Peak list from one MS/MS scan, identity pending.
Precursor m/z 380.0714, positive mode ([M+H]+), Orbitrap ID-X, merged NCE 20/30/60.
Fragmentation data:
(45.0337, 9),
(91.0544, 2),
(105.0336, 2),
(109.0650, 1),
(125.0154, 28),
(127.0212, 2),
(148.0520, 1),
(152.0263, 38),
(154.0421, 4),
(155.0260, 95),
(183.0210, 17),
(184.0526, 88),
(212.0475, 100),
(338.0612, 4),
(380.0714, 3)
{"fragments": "338.0612 C16H17ClNO3S+; 212.0475 C10H11ClNO2+; 184.0526 C9H11ClNO+; 183.0210 C9H8ClO2+; 155.0260 C8H8ClO+; 152.0263 C8H7ClN+; 125.0154 C7H6Cl+; 45.0337 C2H5O+", "neutral_losses": "C2H2O (ketene) to 338.0612", "diagnostic_ions": "125.0154 = chlorobenzyl", "formula": "C18H18ClNO4S", "groups": "ester, methoxy, tertiary amine, benzene ring, thiophene, aryl chloride", "smiles": "COC(=O)C(c1ccccc1Cl)N1CCc2sc(OC(C)=O)cc2C1", "name": "vicagrel"}
